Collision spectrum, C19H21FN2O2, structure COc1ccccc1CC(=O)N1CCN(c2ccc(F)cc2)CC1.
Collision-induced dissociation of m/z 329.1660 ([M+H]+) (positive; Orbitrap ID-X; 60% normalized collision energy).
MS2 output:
44.0493 [12](C2H6N+) 65.0382 [4](C5H5+) 91.0539 [64](C7H7+) 92.0491 [5](C6H6N+) 93.0695 [22](C7H9+) 107.0488 [4](C7H7O+) 109.0644 [24](C7H9O+) 119.0601 [16] 121.0645 [100](C8H9O+) 136.0555 [9](C8H7FN+) 138.0711 [82](C8H9FN+) 164.0870 [4](C10H11FN+) 179.0980 [6](C10H12FN2+) 181.1135 [51](C10H14FN2+)
